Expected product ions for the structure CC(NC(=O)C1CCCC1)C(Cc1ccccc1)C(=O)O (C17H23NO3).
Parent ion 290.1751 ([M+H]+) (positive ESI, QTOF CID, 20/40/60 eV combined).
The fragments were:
(159.081) 100 = C11H11O+
(131.086) 69 = C10H11+
(91.055) 67 = C7H7+
(176.107) 60 = C11H14NO+
(272.165) 42 = C17H22NO2+
(194.118) 38 = C11H16NO2+
(140.108) 26 = C8H14NO+
(69.071) 25 = C5H9+
(116.062) 12 = C9H8+
(97.066) 11 = C6H9O+
(129.070) 10 = C10H9+
(114.092) 8 = C6H12NO+
(290.176) 6 = C17H24NO3+
(115.055) 6 = C9H7+
